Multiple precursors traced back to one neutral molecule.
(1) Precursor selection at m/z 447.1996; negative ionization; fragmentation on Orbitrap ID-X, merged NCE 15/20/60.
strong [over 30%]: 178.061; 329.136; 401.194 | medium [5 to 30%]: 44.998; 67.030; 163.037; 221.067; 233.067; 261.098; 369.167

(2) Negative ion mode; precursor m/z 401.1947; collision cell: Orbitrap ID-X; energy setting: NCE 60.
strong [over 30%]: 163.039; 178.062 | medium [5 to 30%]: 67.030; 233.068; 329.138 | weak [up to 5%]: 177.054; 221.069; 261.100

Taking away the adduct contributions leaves 402.2014 from 447.1996 as [M+HCOO]-; 402.2020 from 401.1947 as [M-H]-.
Which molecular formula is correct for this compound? C19H26N6O4
Label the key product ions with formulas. from the [M+HCOO]- precursor, 401.194 C19H25N6O4-; 329.136 C15H17N6O3-; 261.098 C12H13N4O3-; 178.061 C8H8N3O2-; 67.030 C3H3N2-
Assigned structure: COCCCn1c(C(=O)NCCCn2ccnc2)cc2c(=O)n(C)c(=O)n(C)c21
